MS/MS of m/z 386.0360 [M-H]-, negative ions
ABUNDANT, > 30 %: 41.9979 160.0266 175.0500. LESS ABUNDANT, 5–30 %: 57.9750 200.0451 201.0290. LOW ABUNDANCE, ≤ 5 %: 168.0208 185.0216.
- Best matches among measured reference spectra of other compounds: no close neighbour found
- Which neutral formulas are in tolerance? C9H13F4NO11 (+2.1 ppm), C8H18Cl2F2N5O4P (-2.3 ppm), C18H14ClN3O3S (-3.0 ppm), C22H5F4N3 (+3.4 ppm); 96 CHNOPSFCl formulas within 5 ppm
- Deduce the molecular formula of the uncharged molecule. C18H14ClN3O3S
- Which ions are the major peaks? 175.0500 C9H7N2O2-; 160.0266 C8H4N2O2-; 57.9750 CNS-; 41.9979 CNO-
- Which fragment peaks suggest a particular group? 41.9979 = cyanate
- Can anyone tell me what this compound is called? N-(3-chloro-4-methylbenzoyl)-N'-(2-methyl-1,3-dioxo-2,3-dihydro-1H-isoindol-5-yl)thiourea
- Give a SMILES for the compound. Cc1ccc(C(=O)NC(=S)Nc2ccc3c(c2)C(=O)N(C)C3=O)cc1Cl
- Instrument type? Orbitrap ID-X
- CE: NCE 60%
